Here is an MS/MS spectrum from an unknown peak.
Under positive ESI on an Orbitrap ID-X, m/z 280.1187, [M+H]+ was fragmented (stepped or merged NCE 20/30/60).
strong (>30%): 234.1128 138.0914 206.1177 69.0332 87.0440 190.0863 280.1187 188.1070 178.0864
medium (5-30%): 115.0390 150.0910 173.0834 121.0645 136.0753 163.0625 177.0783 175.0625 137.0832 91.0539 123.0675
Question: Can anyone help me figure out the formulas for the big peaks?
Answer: 234.1128 C13H16NO3+, 206.1177 C12H16NO2+, 190.0863 C11H12NO2+, 188.1070 C12H14NO+, 178.0864 C10H12NO2+, 138.0914 C8H12NO+, 87.0440 C4H7O2+, 69.0332 C4H5O+
Question: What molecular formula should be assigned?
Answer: C14H17NO5
Question: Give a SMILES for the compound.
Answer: c1(O)c(C)ccc(NC(=O)C2CCC(C(=O)O)O2)c1C
